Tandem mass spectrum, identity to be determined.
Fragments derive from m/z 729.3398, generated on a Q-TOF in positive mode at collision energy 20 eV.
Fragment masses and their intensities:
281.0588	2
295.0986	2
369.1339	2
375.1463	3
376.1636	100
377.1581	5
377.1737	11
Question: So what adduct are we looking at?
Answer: [2M+Na]+
Question: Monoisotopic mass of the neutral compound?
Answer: 353.1739
Question: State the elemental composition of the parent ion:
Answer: C40H46N6NaO6+
Question: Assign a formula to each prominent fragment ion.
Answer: 376.1636 C20H23N3NaO3+
Question: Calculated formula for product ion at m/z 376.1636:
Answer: C20H23N3NaO3+
Question: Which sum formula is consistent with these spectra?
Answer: C20H23N3O3
Question: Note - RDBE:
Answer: 11
Question: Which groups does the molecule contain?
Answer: lactam, methoxy, urea, benzene ring
Question: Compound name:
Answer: 1-[2-(4-methoxyphenyl)ethyl]-3-(2-oxo-1-phenylpyrrolidin-3-yl)urea
Question: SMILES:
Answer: COc1ccc(CCNC(=O)NC2CCN(c3ccccc3)C2=O)cc1
